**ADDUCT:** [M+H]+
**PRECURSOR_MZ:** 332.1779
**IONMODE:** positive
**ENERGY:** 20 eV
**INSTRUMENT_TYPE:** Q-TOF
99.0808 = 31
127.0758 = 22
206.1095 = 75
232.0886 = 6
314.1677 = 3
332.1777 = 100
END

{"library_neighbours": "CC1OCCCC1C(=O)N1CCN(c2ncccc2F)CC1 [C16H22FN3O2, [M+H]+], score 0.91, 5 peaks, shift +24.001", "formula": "C18H22FN3O2", "groups": "amide, aniline nitrogen, nitrile, benzene ring, piperazine, aryl fluoride", "smiles": "CC1OCCCC1C(=O)N1CCN(c2cccc(F)c2C#N)CC1"}
